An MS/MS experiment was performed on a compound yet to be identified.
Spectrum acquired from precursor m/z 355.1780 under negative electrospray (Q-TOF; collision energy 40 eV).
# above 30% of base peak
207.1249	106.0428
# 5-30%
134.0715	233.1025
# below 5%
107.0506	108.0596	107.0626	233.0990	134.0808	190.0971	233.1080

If [M-H]- is correct, the neutral compound is 355.1780 + 1.0073 = 356.1853 Da.
Got 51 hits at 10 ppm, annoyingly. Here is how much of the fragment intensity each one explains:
C12H24N10OS -0.7 ppm, 100%
C19H24N4O3 +1.2 ppm, 100%
C16H25FN4O4 -2.0 ppm, 99%
C13H25N8O2P +4.1 ppm, 100%
C12H21FN10O2 +5.6 ppm, 100%
Coverage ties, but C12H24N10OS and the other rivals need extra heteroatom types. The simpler C19H24N4O3 is right (+1.2 ppm; RDBE 10).
MS2 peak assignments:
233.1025 C11H13N4O2-, loss of C8H10O
207.1249 C10H15N4O-, loss of C9H8O2
134.0715 C7H8N3-, loss of C12H15NO3
107.0626 C6H7N2-, loss of C13H16N2O3
107.0506 C7H7O-, loss of C12H16N4O2
106.0428 C5H4N3-, loss of C14H19NO3
Note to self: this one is COc1ccccc1CC(=O)NC1CCOCC1Nc1ccnc(C)n1, C19H24N4O3.
